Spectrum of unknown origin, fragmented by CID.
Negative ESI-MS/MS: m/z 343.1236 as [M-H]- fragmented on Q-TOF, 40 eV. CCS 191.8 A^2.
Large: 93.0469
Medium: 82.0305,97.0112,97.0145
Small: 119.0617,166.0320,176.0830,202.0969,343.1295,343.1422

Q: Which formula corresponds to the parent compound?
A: C17H20N4O2S
Q: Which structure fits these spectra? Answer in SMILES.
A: N1(CC(=O)Nc2ccncc2)CCN(C(=O)c2ccc(C)s2)CC1
